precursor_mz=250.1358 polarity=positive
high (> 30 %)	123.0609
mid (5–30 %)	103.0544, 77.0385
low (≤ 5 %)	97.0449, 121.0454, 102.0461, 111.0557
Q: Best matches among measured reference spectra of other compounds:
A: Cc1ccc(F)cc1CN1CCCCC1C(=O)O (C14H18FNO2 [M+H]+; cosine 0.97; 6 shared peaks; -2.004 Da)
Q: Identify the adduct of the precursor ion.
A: [M+H]+
Q: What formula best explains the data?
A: C13H16FN3O
Q: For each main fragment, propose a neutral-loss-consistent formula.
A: 123.0609 C8H8F+, 103.0544 C8H7+, 77.0385 C6H5+
Q: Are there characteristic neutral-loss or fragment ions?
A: 77.0385 = phenyl
Q: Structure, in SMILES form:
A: Cc1ccc(CNc2nnc(C(C)C)o2)cc1F
Q: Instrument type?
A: Bruker timsTOF Pro 2
Q: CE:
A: 40 eV
Q: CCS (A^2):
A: 158.3
